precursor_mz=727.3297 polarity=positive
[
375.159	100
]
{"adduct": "[2M+Na]+", "neutral_mass": "352.1699", "formula": "C20H21FN4O", "precursor_ion": "C40H42F2N8NaO2+", "instrument": "Bruker timsTOF Pro 2", "collision_energy": "60 eV", "ccs": "270.8"}
